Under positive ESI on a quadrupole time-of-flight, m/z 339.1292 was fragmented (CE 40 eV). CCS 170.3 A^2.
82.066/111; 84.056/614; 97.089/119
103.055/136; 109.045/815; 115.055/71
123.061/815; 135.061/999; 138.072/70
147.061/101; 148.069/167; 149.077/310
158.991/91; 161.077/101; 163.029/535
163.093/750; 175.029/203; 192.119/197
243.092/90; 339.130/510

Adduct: [M+H]+
Neutral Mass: 338.1213
Candidate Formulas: C15H19FN4O2S (+1.9 ppm), C10H20ClFN8S (+4.4 ppm), C10H14N10O4 (+5.8 ppm); 73 CHNOPSFCl formulas within 10 ppm
Formula: C15H19FN4O2S
Fragments: 163.093 C11H12F+; 135.061 C9H8F+; 123.061 C8H8F+; 109.045 C7H6F+; 84.056 C3H6N3+
Diagnostic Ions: 109.045 = fluorobenzyl
Smiles: Cn1cnnc1S(=O)(=O)N1CCCC(c2ccc(F)cc2)CC1
Name: 4-(4-fluorophenyl)-1-[(4-methyl-4H-1,2,4-triazol-3-yl)sulfonyl]azepane
